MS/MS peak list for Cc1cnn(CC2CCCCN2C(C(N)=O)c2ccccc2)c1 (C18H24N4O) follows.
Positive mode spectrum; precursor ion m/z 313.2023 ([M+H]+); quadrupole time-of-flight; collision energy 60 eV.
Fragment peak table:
intense (30-100%): 79.0547 [C6H7+]; 98.0969 [C6H12N+]; 106.0656 [C7H8N+]
moderate (5-30%): 77.0391 [C6H5+]; 81.0704 [C6H9+]; 82.0658 [C5H8N+]; 91.0548 [C7H7+]; 186.1280 [C13H16N+]
